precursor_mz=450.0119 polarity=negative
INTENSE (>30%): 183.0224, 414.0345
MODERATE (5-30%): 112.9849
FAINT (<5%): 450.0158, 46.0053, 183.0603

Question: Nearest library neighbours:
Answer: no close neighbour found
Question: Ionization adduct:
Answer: [M+Cl]-
Question: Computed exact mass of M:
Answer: 415.0427
Question: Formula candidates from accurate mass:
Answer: C21H12ClF2NO4 (+0.5 ppm), C16H18ClN3O4S2 (-0.5 ppm), C14H12ClF2N7O2S (-1.2 ppm), C13H11ClFN7O6 (-4.4 ppm); 124 CHNOPSFCl formulas within 5 ppm
Question: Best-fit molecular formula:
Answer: C16H18ClN3O4S2
Question: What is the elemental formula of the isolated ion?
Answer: C16H18Cl2N3O4S2-
Question: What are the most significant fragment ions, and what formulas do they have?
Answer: 414.0345 C16H17ClN3O4S2-
Question: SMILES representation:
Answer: CN1c2ccccc2N(CCNS(=O)(=O)Cc2ccc(Cl)cc2)S1(=O)=O
Question: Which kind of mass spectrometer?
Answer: Orbitrap ID-X
Question: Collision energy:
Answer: NCE 15%
